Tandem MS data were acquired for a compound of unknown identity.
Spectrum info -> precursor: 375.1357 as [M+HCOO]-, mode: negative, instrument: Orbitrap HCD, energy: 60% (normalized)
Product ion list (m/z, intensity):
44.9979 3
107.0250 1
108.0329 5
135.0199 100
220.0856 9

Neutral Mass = 330.1380
Formula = C18H19FN2O3
Rdbe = 10
Groups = amide; benzene ring; pyridine; aryl fluoride
Smiles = O=C(Nc1ccc(=O)n(Cc2cccc(F)c2)c1)C1CCCOC1
